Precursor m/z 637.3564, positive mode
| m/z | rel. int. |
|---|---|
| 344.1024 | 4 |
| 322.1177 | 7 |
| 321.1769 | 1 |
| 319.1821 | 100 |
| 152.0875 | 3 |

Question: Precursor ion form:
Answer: [2M+H]+
Question: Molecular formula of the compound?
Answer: C18H23FN2O2
Question: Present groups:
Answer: urea, benzene ring, aryl fluoride
Question: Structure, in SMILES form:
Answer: O=C(NC1CC1c1cccc(F)c1)NC1CCCC2OCCC12
Question: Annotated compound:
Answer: 3-[2-(3-fluorophenyl)cyclopropyl]-1-(octahydro-1-benzofuran-4-yl)urea
Question: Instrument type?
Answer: Bruker timsTOF Pro 2
Question: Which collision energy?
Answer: 20 eV
Question: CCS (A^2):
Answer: 259.0
